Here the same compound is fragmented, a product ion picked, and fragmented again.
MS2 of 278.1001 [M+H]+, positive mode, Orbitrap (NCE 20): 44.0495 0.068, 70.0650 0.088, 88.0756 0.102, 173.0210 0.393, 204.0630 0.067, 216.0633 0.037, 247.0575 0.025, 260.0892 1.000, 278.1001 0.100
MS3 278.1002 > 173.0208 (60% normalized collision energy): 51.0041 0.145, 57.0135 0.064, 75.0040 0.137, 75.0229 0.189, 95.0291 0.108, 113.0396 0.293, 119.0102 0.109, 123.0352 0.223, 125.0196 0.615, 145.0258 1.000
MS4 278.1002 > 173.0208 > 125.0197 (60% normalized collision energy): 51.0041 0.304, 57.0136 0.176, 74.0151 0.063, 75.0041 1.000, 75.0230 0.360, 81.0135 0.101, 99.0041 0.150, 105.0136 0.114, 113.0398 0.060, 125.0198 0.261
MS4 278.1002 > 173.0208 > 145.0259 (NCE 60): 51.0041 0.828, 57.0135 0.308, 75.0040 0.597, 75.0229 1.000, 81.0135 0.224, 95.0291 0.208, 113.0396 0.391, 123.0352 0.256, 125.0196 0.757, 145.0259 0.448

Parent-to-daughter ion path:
C12H15F3NO3+ -(C4H11NO2)-> C8H4F3O+ -(CHFO)-> C7H3F2+
C12H15F3NO3+ -(C4H11NO2)-> C8H4F3O+ -(CO)-> C7H4F3+
1. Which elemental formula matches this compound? C12H14F3NO3
2. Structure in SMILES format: CN(CC(O)CO)C(=O)c1ccc(C(F)F)c(F)c1
